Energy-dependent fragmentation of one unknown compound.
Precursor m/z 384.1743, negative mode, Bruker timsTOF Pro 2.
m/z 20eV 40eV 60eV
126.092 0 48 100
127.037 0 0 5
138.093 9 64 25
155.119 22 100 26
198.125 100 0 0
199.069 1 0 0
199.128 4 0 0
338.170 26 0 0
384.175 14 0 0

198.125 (C9H16N3O2-) dominates at low energy and 126.092 (C7H12NO-) at high energy.
- What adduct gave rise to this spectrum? [M+HCOO]-
- What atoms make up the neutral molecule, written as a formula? C17H23F2N3O2
- Please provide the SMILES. C(Cc1cc(F)cc(F)c1)NC(=O)NCCC(=O)NC1CCCC1
- What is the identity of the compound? N-cyclopentyl-3-({[2-(3,5-difluorophenyl)ethyl]carbamoyl}amino)propanamide
